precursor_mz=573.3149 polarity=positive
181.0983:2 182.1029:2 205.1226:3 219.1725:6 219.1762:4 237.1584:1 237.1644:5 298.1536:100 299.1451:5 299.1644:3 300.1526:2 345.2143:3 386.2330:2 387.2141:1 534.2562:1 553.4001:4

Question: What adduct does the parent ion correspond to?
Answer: [2M+Na]+
Question: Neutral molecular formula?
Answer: C15H21N3O2
Question: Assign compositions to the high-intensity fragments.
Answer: 298.1536 C15H21N3NaO2+
Question: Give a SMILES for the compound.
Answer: Cn1cc(C2OCCCC2NC(=O)C2=CCCC2)cn1
Question: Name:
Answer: N-[(2R,3S)-2-(1-methyl-1H-pyrazol-4-yl)oxan-3-yl]cyclopent-1-ene-1-carboxamide
Question: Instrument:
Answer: Bruker timsTOF Pro 2
Question: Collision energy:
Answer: 20/40/60 eV combined
Question: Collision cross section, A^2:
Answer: 237.3
